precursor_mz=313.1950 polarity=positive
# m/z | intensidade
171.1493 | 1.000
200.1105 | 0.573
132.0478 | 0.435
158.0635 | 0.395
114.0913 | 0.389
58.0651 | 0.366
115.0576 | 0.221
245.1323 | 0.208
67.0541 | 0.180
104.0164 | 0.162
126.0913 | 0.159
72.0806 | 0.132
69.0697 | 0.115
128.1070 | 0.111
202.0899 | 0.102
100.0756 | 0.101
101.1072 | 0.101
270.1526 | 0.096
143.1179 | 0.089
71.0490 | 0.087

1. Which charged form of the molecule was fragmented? [M+H]+
2. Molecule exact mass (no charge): 312.1871
3. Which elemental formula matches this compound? C16H28N2O2S
4. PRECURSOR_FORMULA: C16H29N2O2S+
5. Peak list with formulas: 200.1105 C10H18NOS+; 171.1493 C9H19N2O+; 132.0478 C5H10NOS+
6. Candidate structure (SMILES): O=C(CSC1CCCC1)N1CCCN(C2CCOC2)CC1
7. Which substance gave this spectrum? 2-(cyclopentylsulfanyl)-1-[4-(oxolan-3-yl)-1,4-diazepan-1-yl]ethan-1-one
8. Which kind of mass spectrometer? Orbitrap ID-X
9. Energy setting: NCE 45
